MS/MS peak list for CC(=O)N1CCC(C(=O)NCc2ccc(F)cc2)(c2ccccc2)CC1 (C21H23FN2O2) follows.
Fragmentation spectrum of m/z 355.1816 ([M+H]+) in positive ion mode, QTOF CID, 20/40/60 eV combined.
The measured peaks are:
- ABUNDANT (30-100%): 202.1237	355.1823 [C21H24FN2O2+]
- LESS ABUNDANT (5-30%): 109.0457 [C7H6F+]	128.0628	131.0865	143.0863	160.1132
- LOW ABUNDANCE (0-5%): 245.1293 [C14H17N2O2+]
Collision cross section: 182.8
